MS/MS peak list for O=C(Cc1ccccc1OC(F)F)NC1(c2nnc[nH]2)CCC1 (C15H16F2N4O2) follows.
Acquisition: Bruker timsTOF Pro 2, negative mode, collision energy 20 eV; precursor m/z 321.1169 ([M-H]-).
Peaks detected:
```text
ion at 109.0517, 57
ion at 120.0564, 72
ion at 137.0829, 1000
ion at 160.0399, 57
ion at 183.0259, 40
ion at 253.0734, 49
ion at 271.1207, 181
ion at 281.1042, 31
ion at 321.1179, 401
```
CCS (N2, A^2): 168.8
